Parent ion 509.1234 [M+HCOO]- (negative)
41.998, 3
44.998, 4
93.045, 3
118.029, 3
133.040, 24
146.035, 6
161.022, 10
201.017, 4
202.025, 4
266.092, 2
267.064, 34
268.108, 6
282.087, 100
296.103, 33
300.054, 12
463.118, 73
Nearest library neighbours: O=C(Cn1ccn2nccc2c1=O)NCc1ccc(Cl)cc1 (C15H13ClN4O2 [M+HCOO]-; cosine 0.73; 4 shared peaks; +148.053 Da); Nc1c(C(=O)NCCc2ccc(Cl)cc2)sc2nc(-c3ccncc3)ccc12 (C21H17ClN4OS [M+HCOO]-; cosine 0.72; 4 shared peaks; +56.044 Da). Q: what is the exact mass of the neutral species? 464.1251. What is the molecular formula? C24H21ClN4O4. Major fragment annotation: 463.118 C24H20ClN4O4-; 296.103 C16H14N3O3-; 282.087 C15H12N3O3-. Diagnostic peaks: 41.998 = cyanate. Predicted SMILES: COc1ccc(Cn2c(=O)c3ncccc3n(CC(=O)NCc3ccccc3Cl)c2=O)cc1. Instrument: Orbitrap ID-X. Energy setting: NCE 15/20/60 merged.
